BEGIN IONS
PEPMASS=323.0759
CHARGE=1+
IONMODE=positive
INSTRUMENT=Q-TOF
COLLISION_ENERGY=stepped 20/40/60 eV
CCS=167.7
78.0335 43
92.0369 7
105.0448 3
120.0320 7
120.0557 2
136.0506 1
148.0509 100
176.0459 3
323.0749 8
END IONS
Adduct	[M+H]+
Formula	C14H9F3N4O2
Smiles	O=C(Cn1nc2ccccn2c1=O)Nc1ccc(F)c(F)c1F
